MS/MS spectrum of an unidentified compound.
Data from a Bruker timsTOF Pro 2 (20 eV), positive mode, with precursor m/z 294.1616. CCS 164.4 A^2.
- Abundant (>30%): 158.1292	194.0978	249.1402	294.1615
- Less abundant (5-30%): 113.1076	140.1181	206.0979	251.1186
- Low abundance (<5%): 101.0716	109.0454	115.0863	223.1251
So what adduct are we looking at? [M+H]+
Molecular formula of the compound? C15H20FN3O2
Structure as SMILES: NC(=O)CN1CCCN(C(=O)Cc2ccc(F)cc2)CC1
